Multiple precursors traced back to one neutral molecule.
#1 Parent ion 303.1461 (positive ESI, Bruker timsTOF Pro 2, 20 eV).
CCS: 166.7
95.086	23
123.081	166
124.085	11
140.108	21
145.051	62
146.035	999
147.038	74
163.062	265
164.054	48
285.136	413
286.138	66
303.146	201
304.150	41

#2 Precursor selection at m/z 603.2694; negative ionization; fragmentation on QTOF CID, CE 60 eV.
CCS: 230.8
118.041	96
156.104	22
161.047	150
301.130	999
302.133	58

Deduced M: 302.1388 from 303.1461 as [M+H]+; 302.1383 from 603.2694 as [2M-H]-.
Formula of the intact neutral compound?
C15H18N4O3
Which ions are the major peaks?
from the [M+H]+ precursor, 285.136 C15H17N4O2+; 163.062 C7H7N4O+; 146.035 C7H4N3O+; 145.051 C7H5N4+; 123.081 C8H11O+
Can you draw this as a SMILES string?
CC1(NC(=O)c2cnn3cccnc23)CCCCC1C(=O)O
